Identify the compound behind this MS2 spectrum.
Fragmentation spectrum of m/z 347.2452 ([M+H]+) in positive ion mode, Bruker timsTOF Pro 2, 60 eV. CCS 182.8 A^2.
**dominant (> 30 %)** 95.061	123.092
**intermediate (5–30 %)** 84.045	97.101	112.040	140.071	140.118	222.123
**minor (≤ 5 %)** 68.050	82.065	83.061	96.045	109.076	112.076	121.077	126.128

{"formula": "C19H30N4O2", "smiles": "Cc1[nH]ncc1CCCNC(=O)C1CC(=O)N(C2CCC(C)CC2)C1"}
